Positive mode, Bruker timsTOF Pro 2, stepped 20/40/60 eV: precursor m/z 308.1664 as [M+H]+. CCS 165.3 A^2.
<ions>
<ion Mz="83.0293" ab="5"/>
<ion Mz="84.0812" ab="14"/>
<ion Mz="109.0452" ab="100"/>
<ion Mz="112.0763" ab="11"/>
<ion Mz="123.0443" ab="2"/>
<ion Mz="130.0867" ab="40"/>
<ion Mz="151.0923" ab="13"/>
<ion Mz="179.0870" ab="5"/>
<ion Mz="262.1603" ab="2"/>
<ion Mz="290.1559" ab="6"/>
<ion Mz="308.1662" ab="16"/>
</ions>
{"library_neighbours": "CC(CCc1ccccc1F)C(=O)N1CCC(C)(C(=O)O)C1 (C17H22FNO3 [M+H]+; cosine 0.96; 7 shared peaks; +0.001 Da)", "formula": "C17H22FNO3", "diagnostic_ions": "109.0452 = fluorobenzyl; 84.0812 = tetrahydropyridinium (piperidine type)", "rdbe": "7", "smiles": "C1CC(C(=O)O)CN(C(=O)C(C)CCc2ccccc2F)C1", "name": "1-[4-(2-fluorophenyl)-2-methylbutanoyl]piperidine-3-carboxylic acid"}
